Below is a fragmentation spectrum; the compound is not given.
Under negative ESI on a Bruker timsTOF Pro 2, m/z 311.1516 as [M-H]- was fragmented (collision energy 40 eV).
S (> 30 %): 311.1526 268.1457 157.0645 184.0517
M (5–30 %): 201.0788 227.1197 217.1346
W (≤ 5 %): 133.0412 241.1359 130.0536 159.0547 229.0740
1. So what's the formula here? C17H20N4O2
2. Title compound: 1-[4-(1-methylcyclopentaneamido)phenyl]-1H-pyrazole-3-carboxamide
3. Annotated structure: CC1(C(=O)Nc2ccc(-n3ccc(C(N)=O)n3)cc2)CCCC1
